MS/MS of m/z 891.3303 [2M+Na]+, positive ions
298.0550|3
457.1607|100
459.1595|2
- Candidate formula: C22H30N2O3S2
- Structural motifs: amide; aniline nitrogen; sulfonamide; benzene ring; thiophene
- Structure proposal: CC(C)C1CN(S(=O)(=O)c2ccc(CCNC(=O)C(C)(C)C)s2)c2ccccc21
- Instrument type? Bruker timsTOF Pro 2
- Energy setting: 20/40/60 eV combined
- Collision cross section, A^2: 287.7
